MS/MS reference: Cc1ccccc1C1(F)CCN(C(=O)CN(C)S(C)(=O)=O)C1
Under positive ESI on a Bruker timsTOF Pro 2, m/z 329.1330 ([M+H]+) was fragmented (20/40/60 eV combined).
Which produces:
122.027 : 100% [C3H8NO2S+], 160.112 : 42% [C11H14N+], 309.127 : 36% [C15H21N2O3S+], 238.090 : 14%, 152.009 : 11%, 220.023 : 8%, 159.104 : 7%, 281.132 : 7% [C14H21N2O2S+], 187.100 : 6%, 329.132 : 6% [C15H22FN2O3S+], 231.149 : 6% [C14H19N2O+], 188.106 : 6% [C12H14NO+]
